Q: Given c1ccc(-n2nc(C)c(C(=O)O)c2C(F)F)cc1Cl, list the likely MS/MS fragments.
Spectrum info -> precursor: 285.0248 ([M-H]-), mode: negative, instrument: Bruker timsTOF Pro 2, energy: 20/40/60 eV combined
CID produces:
big peaks at m/z 241.035 [C11H8ClF2N2-].
mid-size peaks at m/z 180.002 / 221.029 [C11H7ClFN2-].
small peaks at m/z 201.022 [C11H6ClN2-] / 159.996.
